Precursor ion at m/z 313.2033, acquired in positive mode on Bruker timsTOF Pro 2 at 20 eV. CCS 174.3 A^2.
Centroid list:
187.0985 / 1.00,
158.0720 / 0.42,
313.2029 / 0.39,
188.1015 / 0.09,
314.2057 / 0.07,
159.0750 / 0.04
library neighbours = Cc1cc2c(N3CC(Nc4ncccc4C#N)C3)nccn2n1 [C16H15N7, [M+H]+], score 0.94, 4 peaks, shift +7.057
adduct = [M+H]+
formula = C18H24N4O
precursor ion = C18H25N4O+
smiles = CC1(CNCc2ccnn2-c2ccccn2)CCOC1C1CC1
name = [(2-cyclopropyl-3-methyloxolan-3-yl)methyl]({[1-(pyridin-2-yl)-1H-pyrazol-5-yl]methyl})amine
